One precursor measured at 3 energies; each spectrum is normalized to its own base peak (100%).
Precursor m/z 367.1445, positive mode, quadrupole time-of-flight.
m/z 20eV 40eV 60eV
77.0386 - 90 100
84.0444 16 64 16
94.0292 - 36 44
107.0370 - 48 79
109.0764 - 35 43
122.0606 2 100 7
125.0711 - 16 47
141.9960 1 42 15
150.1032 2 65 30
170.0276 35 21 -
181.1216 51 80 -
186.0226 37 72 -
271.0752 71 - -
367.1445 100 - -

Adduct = [M+H]+
Fragments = 271.0752 C11H15N2O4S+; 186.0226 C7H8NO3S+; 170.0276 C7H8NO2S+; 150.1032 C8H12N3+; 141.9960 C5H4NO2S+; 125.0711 C6H9N2O+; 122.0606 C7H8NO+; 109.0764 C6H9N2+
Formula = C16H22N4O4S
Smiles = CCOc1ccc(S(=O)(=O)NC2CCOC2c2cnn(CC)c2)cn1
